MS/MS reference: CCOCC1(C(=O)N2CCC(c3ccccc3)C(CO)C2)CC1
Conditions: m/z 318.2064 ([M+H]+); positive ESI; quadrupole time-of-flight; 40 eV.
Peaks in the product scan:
83.050 100 C5H7O+
138.093 51 C8H12NO+
272.164 37 C17H22NO2+
110.061 27 C6H8NO+
91.055 26 C7H7+
115.055 26 C9H7+
242.154 25 C16H20NO+
117.070 23 C9H9+
129.071 22 C10H9+
168.103 21 C9H14NO2+
97.066 21 C6H9O+
244.170 18 C16H22NO+
110.097 15 C7H12N+
136.076 13 C8H10NO+
109.066 13 C7H9O+
112.076 13 C6H10NO+
Collision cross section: 173.9
